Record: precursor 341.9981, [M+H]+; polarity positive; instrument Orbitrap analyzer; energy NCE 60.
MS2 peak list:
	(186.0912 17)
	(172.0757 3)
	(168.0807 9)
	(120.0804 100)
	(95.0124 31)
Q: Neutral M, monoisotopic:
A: 340.9913
Q: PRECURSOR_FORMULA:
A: C13H13INO2+
Q: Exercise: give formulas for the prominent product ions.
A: 186.0912 C12H12NO+; 168.0807 C12H10N+; 120.0804 C8H10N+; 95.0124 C5H3O2+
Q: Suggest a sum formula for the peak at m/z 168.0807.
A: C12H10N+
Q: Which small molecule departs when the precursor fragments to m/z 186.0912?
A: CHIO
Q: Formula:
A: C13H12INO2
Q: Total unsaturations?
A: 8
Q: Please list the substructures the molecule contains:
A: amide; benzene ring; furan
Q: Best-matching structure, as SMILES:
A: Cc1cc(NC(=O)c2ccco2)c(C)cc1I
